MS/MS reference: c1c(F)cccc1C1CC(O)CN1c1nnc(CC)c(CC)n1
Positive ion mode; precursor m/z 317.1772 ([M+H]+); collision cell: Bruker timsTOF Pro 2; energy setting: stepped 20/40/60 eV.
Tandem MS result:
1) 80.037 [14]
2) 127.054 [3] [C10H7+]
3) 146.053 [4] [C10H7F+]
4) 147.061 [5] [C10H8F+]
5) 153.114 [4]
6) 195.125 [38] [C9H15N4O+]
7) 299.167 [4] [C17H20FN4+]
8) 317.178 [100] [C17H22FN4O+]
CCS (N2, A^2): 174.6
